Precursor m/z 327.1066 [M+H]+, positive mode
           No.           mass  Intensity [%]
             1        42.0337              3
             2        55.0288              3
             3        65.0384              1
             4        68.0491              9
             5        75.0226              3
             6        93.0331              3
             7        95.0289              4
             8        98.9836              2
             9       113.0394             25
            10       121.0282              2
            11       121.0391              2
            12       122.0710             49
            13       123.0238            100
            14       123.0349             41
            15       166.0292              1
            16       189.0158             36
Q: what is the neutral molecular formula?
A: C14H13F3N4O2
Q: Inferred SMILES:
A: O=C(NC1CCCn2ncnc21)c1ccccc1OC(F)(F)F
Q: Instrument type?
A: Orbitrap ID-X
Q: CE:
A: NCE 60
